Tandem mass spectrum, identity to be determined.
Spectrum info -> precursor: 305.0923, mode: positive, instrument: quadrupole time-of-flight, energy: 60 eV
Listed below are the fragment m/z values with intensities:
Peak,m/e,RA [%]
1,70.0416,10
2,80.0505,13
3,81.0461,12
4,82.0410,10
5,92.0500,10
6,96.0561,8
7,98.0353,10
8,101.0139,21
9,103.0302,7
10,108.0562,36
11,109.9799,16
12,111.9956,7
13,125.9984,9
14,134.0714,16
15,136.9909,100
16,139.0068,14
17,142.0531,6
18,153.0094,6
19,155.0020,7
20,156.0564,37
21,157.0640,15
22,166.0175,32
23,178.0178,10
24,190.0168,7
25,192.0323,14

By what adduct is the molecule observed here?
[M+H]+
Neutral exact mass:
304.0839
Suggest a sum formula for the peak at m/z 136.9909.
C6H2ClN2+
Loss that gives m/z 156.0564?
C4H8ClN3O
Formula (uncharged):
C13H13ClN6O
Which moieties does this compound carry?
aniline nitrogen, nitrile, pyridine, aryl chloride
Output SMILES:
N#Cc1nc(NCC2CCC(c3ncn[nH]3)O2)ccc1Cl
